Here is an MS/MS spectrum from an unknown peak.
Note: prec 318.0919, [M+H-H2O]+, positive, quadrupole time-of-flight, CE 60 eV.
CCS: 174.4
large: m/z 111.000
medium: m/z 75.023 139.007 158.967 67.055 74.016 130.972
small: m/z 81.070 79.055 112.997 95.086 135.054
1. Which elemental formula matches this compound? C14H22ClNO4S
2. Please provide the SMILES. C(C)(C)(C)C(O)CC(CO)NS(=O)(=O)c1ccccc1Cl
